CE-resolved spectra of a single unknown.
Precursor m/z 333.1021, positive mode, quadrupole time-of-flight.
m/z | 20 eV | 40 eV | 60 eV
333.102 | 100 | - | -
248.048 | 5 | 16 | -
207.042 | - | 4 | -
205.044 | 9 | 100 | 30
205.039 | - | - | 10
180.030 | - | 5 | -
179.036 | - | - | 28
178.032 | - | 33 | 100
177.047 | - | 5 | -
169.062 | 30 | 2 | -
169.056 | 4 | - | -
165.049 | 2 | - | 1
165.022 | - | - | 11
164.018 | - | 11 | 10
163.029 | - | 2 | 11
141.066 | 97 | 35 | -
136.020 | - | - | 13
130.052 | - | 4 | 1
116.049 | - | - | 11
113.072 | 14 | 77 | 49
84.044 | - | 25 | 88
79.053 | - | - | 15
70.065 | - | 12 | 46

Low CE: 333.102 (C15H17N4O3S+) most intense. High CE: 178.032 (C9H8NOS+) most intense.
Question: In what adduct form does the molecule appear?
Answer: [M+H]+
Question: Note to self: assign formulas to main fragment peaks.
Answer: 248.048 C11H10N3O2S+; 205.044 C10H9N2OS+; 178.032 C9H8NOS+; 169.062 C7H9N2O3+; 164.018 C8H6NOS+; 141.066 C6H9N2O2+; 136.020 C7H6NS+; 113.072 C5H9N2O+
Question: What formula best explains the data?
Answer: C15H16N4O3S
Question: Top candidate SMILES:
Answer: CC1(C)NC(=O)N(CC(=O)Nc2sc3c(c2C#N)CCC3)C1=O
Question: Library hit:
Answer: N-{3-cyano-4H,5H,6H-cyclopenta[b]thiophen-2-yl}-2-(4,4-dimethyl-2,5-dioxoimidazolidin-1-yl)acetamide
